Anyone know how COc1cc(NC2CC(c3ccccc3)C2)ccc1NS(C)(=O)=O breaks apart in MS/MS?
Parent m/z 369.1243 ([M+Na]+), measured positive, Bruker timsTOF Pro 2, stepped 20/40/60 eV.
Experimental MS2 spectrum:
mz	Rel. Int. (%)
91.055	20
116.063	10
129.069	4
131.086	39
267.150	100
274.109	7
289.131	31
CCS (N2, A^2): 179.1
